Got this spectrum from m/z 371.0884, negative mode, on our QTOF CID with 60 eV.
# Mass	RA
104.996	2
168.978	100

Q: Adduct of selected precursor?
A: [M-H]-
Q: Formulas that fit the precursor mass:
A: C16H16ClF3N4O (-2.1 ppm), C10H21Cl2F3N4O3 (+3.8 ppm), C12H18F2N2O9 (-6.3 ppm); 144 CHNOPSFCl formulas within 10 ppm
Q: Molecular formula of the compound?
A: C16H16ClF3N4O
Q: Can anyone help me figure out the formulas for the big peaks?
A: 168.978 C4HClF3N2-
Q: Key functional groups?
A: amide; secondary amine; benzene ring; pyrrolidine; pyrazole; trifluoromethyl; aryl chloride
Q: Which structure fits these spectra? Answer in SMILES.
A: O=C(NC1CCNC1)c1ccc(Cn2cc(Cl)c(C(F)(F)F)n2)cc1
